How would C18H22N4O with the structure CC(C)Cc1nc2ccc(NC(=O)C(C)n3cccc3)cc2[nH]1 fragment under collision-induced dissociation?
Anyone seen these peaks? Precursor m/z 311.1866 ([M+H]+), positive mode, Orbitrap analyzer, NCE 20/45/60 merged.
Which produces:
idx;m/e;Rel. Int.;assignment
1;311.186;999;C18H23N4O+
2;94.065;716;C6H8N+
3;216.113;327;C12H14N3O+
4;190.134;211;C11H16N3+
5;105.069;199;
6;216.150;141;C13H18N3+
7;179.118;86;
8;173.058;83;C9H7N3O+
9;91.054;66;
10;173.095;53;C10H11N3+
11;147.079;43;C8H9N3+
12;189.126;33;C11H15N3+
13;188.094;30;
14;244.145;27;C14H18N3O+
15;96.044;25;
16;201.089;23;C11H11N3O+
17;133.076;21;C8H9N2+
